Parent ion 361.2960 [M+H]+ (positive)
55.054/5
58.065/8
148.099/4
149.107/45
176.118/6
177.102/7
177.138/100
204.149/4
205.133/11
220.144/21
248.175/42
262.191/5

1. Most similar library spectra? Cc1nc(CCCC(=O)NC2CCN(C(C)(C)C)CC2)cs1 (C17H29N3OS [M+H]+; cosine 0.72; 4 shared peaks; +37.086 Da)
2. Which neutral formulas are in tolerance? C21H36N4O (-0.5 ppm), C21H44S2 (+0.8 ppm), C20H40O5 (+3.2 ppm), C18H37FN4O2 (-3.7 ppm), C14H33FN10 (+3.8 ppm)
3. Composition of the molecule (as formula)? C21H36N4O
4. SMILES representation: CCN(CC)c1cc(CCC(=O)NCCN(C)C2CCCCC2)ccn1
5. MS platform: Orbitrap ID-X
6. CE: 60% (normalized)
